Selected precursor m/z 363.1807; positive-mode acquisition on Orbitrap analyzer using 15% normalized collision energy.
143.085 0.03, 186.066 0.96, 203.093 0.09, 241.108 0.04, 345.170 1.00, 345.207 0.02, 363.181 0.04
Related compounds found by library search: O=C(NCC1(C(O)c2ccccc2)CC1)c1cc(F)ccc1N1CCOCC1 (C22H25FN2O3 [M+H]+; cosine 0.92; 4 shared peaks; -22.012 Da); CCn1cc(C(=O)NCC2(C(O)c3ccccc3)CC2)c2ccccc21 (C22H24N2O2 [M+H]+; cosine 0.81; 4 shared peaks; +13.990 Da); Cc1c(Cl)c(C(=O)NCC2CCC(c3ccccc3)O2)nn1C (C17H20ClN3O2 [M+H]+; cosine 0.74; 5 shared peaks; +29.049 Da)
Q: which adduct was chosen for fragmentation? [M+H]+
What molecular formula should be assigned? C21H22N4O2
What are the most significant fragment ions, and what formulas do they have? 345.170 C21H21N4O+, 241.108 C13H13N4O+, 203.093 C10H11N4O+, 186.066 C10H8N3O+
Unsaturation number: 13
Propose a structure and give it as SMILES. Cn1cc(C(=O)NCC2(C(O)c3ccccc3)CC2)c(-c2cccnc2)n1
